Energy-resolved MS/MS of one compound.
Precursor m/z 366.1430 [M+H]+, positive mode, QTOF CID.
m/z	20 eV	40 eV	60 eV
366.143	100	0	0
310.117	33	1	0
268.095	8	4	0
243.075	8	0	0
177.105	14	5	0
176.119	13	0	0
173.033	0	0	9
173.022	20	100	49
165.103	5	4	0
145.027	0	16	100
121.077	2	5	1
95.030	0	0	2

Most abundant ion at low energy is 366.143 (C18H19F3N3O2+); at high energy it is 145.027 (C7H4F3+).
fragments	310.117 C15H15F3N3O+, 173.022 C8H4F3O+, 145.027 C7H4F3+
formula	C18H18F3N3O2
name	rac-(1R,5R)-1-(5-ethyl-1,3,4-oxadiazol-2-yl)-2-[3-(trifluoromethyl)benzoyl]-2-azabicyclo[3.2.0]heptane
smiles	CCc1nnc(C23CCC2CCN3C(=O)c2cccc(C(F)(F)F)c2)o1
